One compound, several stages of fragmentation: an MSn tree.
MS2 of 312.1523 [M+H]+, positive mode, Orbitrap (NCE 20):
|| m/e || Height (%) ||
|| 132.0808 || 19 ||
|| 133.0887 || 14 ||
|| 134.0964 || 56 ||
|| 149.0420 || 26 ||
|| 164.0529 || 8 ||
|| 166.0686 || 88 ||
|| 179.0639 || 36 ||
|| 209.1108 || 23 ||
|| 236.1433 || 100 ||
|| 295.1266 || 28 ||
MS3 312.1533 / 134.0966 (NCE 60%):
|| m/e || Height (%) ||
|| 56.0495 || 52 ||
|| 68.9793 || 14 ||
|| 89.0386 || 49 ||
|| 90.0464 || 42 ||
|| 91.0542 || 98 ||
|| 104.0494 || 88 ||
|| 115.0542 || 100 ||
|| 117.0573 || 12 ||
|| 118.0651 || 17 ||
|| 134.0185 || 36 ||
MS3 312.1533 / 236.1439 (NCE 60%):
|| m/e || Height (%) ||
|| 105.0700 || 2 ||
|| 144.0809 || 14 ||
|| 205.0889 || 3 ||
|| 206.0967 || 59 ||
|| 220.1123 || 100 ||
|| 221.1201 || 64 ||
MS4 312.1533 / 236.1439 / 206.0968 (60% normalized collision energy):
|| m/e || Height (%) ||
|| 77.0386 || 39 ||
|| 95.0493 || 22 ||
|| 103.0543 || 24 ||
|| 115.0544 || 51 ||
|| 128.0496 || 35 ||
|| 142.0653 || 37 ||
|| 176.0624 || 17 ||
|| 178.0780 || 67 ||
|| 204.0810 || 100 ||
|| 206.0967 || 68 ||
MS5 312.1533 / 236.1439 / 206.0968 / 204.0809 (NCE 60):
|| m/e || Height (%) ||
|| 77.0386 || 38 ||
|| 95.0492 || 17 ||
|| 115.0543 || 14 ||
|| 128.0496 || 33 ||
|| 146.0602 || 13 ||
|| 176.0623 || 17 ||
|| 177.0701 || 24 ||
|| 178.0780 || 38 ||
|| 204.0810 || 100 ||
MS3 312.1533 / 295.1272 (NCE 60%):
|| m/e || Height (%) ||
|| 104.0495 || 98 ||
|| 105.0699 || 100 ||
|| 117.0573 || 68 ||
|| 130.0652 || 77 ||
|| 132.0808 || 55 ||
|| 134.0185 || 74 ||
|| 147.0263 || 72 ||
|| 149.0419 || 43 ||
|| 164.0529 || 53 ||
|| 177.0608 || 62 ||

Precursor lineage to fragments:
C18H22N3S+, minus C9H10N2S gives C9H12N+
C18H22N3S+, minus CH4N2S gives C17H18N+, minus C2H6 gives C15H12N+, minus H2 gives C15H10N+
C18H22N3S+, minus H3N gives C18H19N2S+
Q: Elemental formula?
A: C18H21N3S
Q: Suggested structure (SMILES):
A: CCC1(c2ccccc2)NC(=S)N(c2ccc(C)c(C)c2)N1
Q: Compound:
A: 2-(3,4-dimethylphenyl)-5-ethyl-5-phenyl-1,2,4-triazolidine-3-thione
